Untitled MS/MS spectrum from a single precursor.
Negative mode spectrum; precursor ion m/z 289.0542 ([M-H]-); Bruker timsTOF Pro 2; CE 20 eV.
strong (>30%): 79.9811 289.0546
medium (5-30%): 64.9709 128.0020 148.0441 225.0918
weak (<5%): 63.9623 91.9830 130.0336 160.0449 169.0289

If [M-H]- is correct, the neutral compound is 289.0542 + 1.0073 = 290.0615 Da.
Accurate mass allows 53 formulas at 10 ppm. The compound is C10H15ClN4O2S (+3.6 ppm, 5 rings plus double bonds).
Observed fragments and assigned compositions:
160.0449 C6H10NO2S-, loss of C4H4ClN3
148.0441 C5H10NO2S-, loss of C5H4ClN3
128.0020 C4H3ClN3-, loss of C6H11NO2S
79.9811 H2NO2S-, loss of C10H12ClN3
64.9709 HO2S-, loss of C10H13ClN4
Give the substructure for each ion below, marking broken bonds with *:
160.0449 *N1CC(C)C(CS(*)(=O)=O)C1
128.0020 *N(*)c1ncncc1Cl
79.9811 *S(N)(=O)=O
Candidate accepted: CC1CN(c2ncncc2Cl)CC1CS(N)(=O)=O, C10H15ClN4O2S.
